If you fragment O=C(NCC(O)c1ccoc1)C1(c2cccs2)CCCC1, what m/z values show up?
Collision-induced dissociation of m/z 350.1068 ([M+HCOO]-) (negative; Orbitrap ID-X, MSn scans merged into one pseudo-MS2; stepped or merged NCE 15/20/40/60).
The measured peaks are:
304.1010 -> 487 C16H18NO3S-
236.0748 -> 177 C12H14NO2S-
152.0352 -> 580 C7H6NO3-
124.0404 -> 75 C6H6NO2-
96.0454 -> 33 C5H6NO-
84.0090 -> 55 C3H2NO2-
67.0188 -> 28 C4H3O-
44.9977 -> 999
41.9983 -> 164 CNO-
